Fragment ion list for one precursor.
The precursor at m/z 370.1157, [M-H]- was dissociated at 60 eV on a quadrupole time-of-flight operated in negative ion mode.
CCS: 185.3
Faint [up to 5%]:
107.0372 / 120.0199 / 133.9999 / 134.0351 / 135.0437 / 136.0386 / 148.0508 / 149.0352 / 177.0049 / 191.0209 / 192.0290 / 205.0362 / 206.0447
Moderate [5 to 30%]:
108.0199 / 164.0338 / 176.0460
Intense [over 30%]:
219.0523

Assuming [M-H]-, what neutral mass results? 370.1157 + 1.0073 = 371.1230 Da.
Exam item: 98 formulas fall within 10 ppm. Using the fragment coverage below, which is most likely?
C17H17N5O5 0.0 ppm, 100%
C15H19F2N5O2S +0.6 ppm, 100%
C12H18ClN9O3 +2.3 ppm, 100%
C11H18N9O4P +2.8 ppm, 100%
C14H18FN5O6 -3.1 ppm, 100%
Coverage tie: C17H17N5O5 and C12H18ClN9O3. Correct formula C17H17N5O5, mass error 0.0 ppm, RDBE 12.
Consistent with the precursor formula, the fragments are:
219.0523 C9H7N4O3-, loss of C8H9NO2
176.0460 C8H6N3O2-, loss of C9H10N2O3
136.0386 C7H6NO2-, loss of C10H10N4O3
Fragment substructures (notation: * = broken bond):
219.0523 *CCc1nc2c(=O)[nH]c(=O)n(C)c2nc1O
136.0386 *Oc1ccccc1NC(*)=O
Match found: C17H17N5O5 / n1(C)c(=O)[nH]c(=O)c2nc(CCC(=O)Nc3ccccc3OC)c(O)nc21
